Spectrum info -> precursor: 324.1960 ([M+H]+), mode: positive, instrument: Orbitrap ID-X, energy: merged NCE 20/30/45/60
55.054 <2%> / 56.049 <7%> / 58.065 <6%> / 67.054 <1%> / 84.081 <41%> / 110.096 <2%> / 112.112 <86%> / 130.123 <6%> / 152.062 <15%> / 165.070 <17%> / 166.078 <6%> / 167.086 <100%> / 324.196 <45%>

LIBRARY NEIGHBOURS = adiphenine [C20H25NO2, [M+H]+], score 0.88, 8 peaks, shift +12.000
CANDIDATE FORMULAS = C12H27FN5O2P (+0.3 ppm), C21H25NO2 (+0.6 ppm), C11H23F2N7O2 (+1.8 ppm), C13H29N3O4S (+2.6 ppm), C16H25F4NO (+4.6 ppm); 11 CHNOPSFCl formulas within 5 ppm
FORMULA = C21H25NO2
FRAGMENTS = 167.086 C13H11+; 112.112 C7H14N+; 84.081 C5H10N+
NAME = piperidolate
SMILES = C1CCN(CC)CC1OC(=O)C(c1ccccc1)c1ccccc1
